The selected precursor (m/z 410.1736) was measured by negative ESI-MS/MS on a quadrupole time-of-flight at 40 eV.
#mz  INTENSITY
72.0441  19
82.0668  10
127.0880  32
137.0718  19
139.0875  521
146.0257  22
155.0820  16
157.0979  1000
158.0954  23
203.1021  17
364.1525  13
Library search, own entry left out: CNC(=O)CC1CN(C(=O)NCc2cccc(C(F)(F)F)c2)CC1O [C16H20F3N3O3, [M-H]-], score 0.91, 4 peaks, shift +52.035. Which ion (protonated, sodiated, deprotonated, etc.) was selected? [M+HCOO]-. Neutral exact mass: 365.1751. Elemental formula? C18H24FN3O4. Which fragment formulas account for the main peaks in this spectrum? 157.0979 C7H13N2O2-; 139.0875 C7H11N2O-; 127.0880 C6H11N2O-. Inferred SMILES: CNC(=O)CC1CN(C(=O)NCc2cccc(OC3CC3)c2F)CC1O.
